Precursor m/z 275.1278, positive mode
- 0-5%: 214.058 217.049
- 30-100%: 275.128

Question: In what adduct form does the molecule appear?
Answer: [M+H]+
Question: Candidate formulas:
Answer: C16H18O4 (+0.1 ppm), C11H19ClN4O2 (+3.2 ppm), C9H15F5N4 (-4.2 ppm); 13 CHNOPSFCl formulas within 5 ppm
Question: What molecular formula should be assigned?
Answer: C16H18O4
Question: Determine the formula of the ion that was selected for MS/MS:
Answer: C16H19O4+
Question: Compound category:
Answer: Phenylpropanoids and polyketides > Coumarins and derivatives
Question: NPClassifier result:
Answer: Shikimates and Phenylpropanoids > Coumarins
Question: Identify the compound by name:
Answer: Toddaculin
Question: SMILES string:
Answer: C(C=C(C)C)c1c(OC)cc2oc(=O)ccc2c1OC
Question: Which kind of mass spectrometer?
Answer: Orbitrap ID-X
Question: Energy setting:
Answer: NCE 20
